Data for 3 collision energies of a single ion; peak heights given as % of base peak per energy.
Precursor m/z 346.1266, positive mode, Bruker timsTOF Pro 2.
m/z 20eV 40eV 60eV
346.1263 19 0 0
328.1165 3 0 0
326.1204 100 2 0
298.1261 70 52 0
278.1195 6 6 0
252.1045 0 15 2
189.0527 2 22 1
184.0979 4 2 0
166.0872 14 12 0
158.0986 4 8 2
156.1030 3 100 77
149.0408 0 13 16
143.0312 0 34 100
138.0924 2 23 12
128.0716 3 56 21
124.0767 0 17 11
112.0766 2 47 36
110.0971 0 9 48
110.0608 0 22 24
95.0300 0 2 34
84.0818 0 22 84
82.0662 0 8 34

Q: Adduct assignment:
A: [M+H]+
Q: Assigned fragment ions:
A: 326.1204 C16H18F2NO4+; 189.0527 C9H8F3O+; 156.1030 C8H14NO2+; 128.0716 C6H10NO2+; 112.0766 C6H10NO+; 110.0971 C7H12N+; 84.0818 C5H10N+; 82.0662 C5H8N+
Q: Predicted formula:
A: C16H18F3NO4
Q: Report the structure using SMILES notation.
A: CC(Oc1ccccc1C(F)(F)F)C(=O)N1CCCC(C(=O)O)C1
